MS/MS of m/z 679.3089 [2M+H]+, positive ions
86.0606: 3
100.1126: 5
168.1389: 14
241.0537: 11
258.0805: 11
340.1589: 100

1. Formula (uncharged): C17H25NO4S
2. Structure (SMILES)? CS(=O)(=O)c1ccc(OCCCC(=O)NC2CCCCC2)cc1
3. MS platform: Bruker timsTOF Pro 2
4. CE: 40 eV
5. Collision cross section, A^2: 248.2
